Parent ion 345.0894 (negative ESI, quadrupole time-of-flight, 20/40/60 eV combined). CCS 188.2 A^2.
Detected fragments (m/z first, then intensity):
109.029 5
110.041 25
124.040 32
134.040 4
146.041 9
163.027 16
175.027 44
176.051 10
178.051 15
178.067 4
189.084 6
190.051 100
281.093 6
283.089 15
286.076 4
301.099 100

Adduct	[M-H]-
Neutral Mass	346.0965
Fragments	301.099 C16H14FN2O3-; 190.051 C10H8NO3-; 175.027 C9H5NO3-
Neutral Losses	CO2 (carbon dioxide) to 301.099
Formula	C17H15FN2O5
Rdbe	11
Name	5-{[1-(2-fluorophenyl)-2-oxopyrrolidin-3-yl](methyl)carbamoyl}furan-2-carboxylic acid
Smiles	CN(C(=O)c1ccc(C(=O)O)o1)C1CCN(c2ccccc2F)C1=O
